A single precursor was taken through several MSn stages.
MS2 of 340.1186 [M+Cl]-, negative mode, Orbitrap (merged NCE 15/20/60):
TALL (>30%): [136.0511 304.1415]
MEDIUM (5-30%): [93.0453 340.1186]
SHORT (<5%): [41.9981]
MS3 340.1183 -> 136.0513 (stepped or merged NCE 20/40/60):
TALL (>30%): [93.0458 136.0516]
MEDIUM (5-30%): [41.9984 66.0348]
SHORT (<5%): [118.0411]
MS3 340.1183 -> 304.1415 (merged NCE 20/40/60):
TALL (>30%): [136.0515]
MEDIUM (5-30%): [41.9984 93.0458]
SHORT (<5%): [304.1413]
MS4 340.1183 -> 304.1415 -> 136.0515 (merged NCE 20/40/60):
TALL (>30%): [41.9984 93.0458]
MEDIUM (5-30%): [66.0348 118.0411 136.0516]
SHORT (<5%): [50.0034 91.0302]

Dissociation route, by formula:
C14H19ClN5O3- -(C8H13ClN2O2)-> C6H6N3O-
C14H19ClN5O3- -(ClH)-> C14H18N5O3- -(C8H12N2O2)-> C6H6N3O-
{"formula": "C14H19N5O3", "smiles": "CCC(=O)N1CCC(NC(=O)Nc2ccc(C(N)=O)nc2)C1"}
